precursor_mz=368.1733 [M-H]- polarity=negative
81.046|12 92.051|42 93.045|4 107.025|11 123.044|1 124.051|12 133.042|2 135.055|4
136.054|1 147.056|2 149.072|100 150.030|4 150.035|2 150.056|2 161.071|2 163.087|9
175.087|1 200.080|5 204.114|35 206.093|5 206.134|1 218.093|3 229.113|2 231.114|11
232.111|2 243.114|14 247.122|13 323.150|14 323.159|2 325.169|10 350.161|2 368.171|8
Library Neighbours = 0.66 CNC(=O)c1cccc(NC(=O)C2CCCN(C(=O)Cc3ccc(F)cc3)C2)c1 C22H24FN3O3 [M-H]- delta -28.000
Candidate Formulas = C12H29ClN7O2P (-0.8 ppm), C19H23N5O3 (+1.3 ppm), C16H27ClF3N3O (+3.0 ppm), C15H27F3N3O2P (+3.5 ppm), C11H28ClN9OS (-5.5 ppm); 52 CHNOPSFCl formulas within 10 ppm
Formula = C19H23N5O3
Fragments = 323.150 C18H19N4O2-; 243.114 C14H15N2O2-; 204.114 C11H14N3O-; 149.072 C8H9N2O-; 92.051 C6H6N-
Neutral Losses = CH3NO (formamide (or NH3 + CO)) to 323.150
Rdbe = 11
Name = N-(5-carbamoyl-1H-pyrrol-3-yl)-1-[(phenylcarbamoyl)methyl]piperidine-3-carboxamide
Smiles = NC(=O)c1cc(NC(=O)C2CCCN(CC(=O)Nc3ccccc3)C2)c[nH]1
Instrument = Bruker timsTOF Pro 2
Collision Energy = 40 eV
Ccs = 191.8
